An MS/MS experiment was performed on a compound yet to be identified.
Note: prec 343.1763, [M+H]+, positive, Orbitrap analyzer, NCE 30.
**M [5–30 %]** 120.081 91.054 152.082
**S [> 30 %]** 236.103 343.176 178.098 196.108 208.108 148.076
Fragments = 236.103 C11H14N3O3+; 196.108 C9H14N3O2+; 178.098 C9H12N3O+
Formula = C18H22N4O3
Rdbe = 10
Class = Anilides
Groups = amide; benzene ring; morpholine; pyrimidine
Name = N-METHYL-2-[4-METHYL-2-(MORPHOLIN-4-YL)-6-OXO-1,6-DIHYDROPYRIMIDIN-1-YL]-N-PHENYLACETAMIDE
Smiles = Cc1cc(=O)n(CC(=O)N(C)c2ccccc2)c(N2CCOCC2)n1
